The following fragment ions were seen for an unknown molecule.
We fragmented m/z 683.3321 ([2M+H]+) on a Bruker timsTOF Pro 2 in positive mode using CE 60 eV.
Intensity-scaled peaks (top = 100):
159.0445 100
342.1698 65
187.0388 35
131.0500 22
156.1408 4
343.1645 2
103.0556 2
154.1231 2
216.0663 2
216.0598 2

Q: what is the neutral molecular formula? C20H23NO4. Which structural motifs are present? amide; benzene ring; piperidine. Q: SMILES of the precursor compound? Cc1c(C(=O)N2CCC(C3CCOC3)CC2)oc(=O)c2ccccc12.
